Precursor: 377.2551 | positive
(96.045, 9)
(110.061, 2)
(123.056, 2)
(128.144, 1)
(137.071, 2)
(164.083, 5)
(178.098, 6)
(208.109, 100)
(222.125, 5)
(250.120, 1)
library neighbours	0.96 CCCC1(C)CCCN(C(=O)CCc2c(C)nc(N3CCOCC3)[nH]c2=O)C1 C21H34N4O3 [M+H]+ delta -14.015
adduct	[M+H]+
formula	C20H32N4O3
smiles	CCC1CCCN(C(=O)CCc2c(C)nc(N3CCOCC3)[nH]c2=O)CC1
instrument	Bruker timsTOF Pro 2
collision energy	60 eV
ccs	201.5
